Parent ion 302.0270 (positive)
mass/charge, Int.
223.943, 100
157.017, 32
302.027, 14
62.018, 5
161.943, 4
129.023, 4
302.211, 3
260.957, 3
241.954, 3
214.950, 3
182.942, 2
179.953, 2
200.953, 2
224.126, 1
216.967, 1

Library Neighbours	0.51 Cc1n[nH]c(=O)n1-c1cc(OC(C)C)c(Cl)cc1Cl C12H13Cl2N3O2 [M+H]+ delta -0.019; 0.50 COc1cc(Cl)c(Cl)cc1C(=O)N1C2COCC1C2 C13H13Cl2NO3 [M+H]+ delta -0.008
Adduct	[M+H]+
Candidate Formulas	C18H7NO2S (-0.1 ppm), C10H9ClFN5OS (-1.0 ppm), C7H12FN3O5S2 (-1.7 ppm), C10H11N3O4S2 (+2.1 ppm), C9H7F4NO6 (-4.1 ppm); 32 CHNOPSFCl formulas within 5 ppm
Formula	C10H9ClFN5OS
Instrument	Orbitrap ID-X
Collision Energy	15% (normalized)
